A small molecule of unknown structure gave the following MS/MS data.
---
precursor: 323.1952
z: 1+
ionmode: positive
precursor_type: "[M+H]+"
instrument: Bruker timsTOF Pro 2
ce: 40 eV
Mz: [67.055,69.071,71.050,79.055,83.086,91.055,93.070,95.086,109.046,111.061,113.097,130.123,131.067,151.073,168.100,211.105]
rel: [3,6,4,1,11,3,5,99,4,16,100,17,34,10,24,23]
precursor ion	C15H26F3N2O2+
fragments	131.067 C7H9F2+; 113.097 C7H13O+; 95.086 C7H11+
formula	C15H25F3N2O2
groups	urea, trifluoromethyl
smiles	CC(NC(=O)NC1CCCC(C(F)(F)F)C1)C1CCOCC1
